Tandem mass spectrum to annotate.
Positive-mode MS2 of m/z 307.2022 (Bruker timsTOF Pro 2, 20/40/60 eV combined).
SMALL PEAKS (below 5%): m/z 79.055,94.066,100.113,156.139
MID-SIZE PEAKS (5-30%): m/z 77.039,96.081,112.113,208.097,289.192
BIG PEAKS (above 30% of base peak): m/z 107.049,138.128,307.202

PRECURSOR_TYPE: [M+H]+
What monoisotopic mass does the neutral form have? 306.1943
Precursor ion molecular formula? C17H27N2O3+
Top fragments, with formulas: 289.192 C17H25N2O2+; 208.097 C11H14NO3+; 156.139 C9H18NO+; 138.128 C9H16N+; 112.113 C7H14N+; 107.049 C7H7O+; 96.081 C6H10N+; 77.039 C6H5+
What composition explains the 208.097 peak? C11H14NO3+
Neutral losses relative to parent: H2O (water) to 289.192
Diagnostic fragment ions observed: 77.039 = phenyl
Give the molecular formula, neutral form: C17H26N2O3
Equivalents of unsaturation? 6
List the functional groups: amide; phenol; alcohol; tertiary amine; benzene ring; piperidine
Structure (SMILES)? CC1CCN(CC(O)CNC(=O)Cc2cccc(O)c2)CC1
